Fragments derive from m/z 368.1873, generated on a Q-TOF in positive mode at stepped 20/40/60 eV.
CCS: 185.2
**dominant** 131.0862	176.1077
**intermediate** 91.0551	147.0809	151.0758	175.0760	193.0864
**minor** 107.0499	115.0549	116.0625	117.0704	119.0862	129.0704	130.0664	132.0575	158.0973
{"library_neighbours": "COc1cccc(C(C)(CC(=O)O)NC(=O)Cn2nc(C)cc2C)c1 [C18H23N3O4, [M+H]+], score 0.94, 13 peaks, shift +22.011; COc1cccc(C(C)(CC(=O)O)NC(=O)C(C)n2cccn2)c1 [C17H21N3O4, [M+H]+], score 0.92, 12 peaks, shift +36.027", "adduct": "[M+H]+", "formula": "C22H25NO4", "rdbe": "11", "groups": "carboxylic acid; amide; methoxy; benzene ring", "smiles": "c1cccc2c1CCCC2C(=O)NC(C)(CC(=O)O)c1cccc(OC)c1", "name": "3-(3-methoxyphenyl)-3-[(1,2,3,4-tetrahydronaphthalen-1-yl)formamido]butanoic acid"}
